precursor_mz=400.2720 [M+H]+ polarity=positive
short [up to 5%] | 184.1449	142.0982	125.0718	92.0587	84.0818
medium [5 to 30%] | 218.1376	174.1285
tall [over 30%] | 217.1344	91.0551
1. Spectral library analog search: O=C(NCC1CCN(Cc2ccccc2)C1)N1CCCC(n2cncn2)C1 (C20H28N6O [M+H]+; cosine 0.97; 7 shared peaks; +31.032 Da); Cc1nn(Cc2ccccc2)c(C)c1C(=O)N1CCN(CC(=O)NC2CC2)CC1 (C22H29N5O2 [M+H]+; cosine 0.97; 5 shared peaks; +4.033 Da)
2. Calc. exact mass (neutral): 399.2634
3. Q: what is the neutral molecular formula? C22H33N5O2
4. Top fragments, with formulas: 217.1344 C13H17N2O+, 174.1285 C12H16N+, 91.0551 C7H7+
5. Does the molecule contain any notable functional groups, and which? tertiary amine; urea; benzene ring; piperidine
6. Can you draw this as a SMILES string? c1ccccc1CN1CCCC(NC(=O)N2CCC3C(C2)NC(=O)N3C(C)C)C1
7. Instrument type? Bruker timsTOF Pro 2
8. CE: 40 eV
9. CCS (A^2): 191.8
